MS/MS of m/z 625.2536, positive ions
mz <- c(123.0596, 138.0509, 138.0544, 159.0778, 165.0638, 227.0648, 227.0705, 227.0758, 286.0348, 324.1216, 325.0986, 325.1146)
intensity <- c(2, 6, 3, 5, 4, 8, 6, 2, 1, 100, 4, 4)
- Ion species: [2M+Na]+
- MolecularFormula: C17H19NO4
- Ring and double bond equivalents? 9
- Does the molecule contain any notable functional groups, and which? carboxylic acid; amide; benzene ring; pyrrolidine; furan
- Report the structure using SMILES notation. C1(C(=O)O)CCCN1C(=O)Cc1c(CC)oc2ccccc12
- Which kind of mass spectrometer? Bruker timsTOF Pro 2
- Collision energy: 60 eV
- Collision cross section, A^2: 231.1
